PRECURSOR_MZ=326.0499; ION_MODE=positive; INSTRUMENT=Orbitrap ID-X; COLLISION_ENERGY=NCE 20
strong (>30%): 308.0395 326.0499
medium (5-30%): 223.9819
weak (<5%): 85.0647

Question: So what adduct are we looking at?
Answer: [M+Na]+
Question: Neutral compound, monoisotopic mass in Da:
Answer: 303.0612
Question: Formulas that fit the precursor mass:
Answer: C13H13N5S2 (-1.8 ppm), C12H17NO4S2 (+2.6 ppm), C9H16ClF2N3O2S (-4.3 ppm); 24 CHNOPSFCl formulas within 5 ppm
Question: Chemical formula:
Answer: C13H13N5S2
Question: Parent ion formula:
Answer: C13H13N5NaS2+
Question: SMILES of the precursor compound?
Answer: CSc1cccc2sc(N3CC(n4nccn4)C3)nc12
Question: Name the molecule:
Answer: 4-(methylsulfanyl)-2-[3-(2H-1,2,3-triazol-2-yl)azetidin-1-yl]-1,3-benzothiazole
